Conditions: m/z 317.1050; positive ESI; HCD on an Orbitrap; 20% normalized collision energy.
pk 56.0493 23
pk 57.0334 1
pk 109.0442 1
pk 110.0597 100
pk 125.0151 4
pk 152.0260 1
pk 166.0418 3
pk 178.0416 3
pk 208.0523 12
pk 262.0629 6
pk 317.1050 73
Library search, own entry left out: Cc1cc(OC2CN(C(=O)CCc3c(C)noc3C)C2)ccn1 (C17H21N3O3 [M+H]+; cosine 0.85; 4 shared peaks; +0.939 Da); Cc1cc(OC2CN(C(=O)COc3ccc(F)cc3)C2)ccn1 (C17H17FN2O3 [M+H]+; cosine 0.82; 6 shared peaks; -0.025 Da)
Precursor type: [M+H]+
Candidate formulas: C17H17ClN2O2 (-0.4 ppm), C11H12N10S (+3.2 ppm), C10H14ClFN8O (+4.5 ppm); 26 CHNOPSFCl formulas within 5 ppm
Suggest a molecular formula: C17H17ClN2O2
Any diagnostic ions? 125.0151 = chlorobenzyl
SMILES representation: Cc1cc(OC2CN(C(=O)Cc3ccc(Cl)cc3)C2)ccn1
Identify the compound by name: 2-(4-chlorophenyl)-1-{3-[(2-methylpyridin-4-yl)oxy]azetidin-1-yl}ethan-1-one
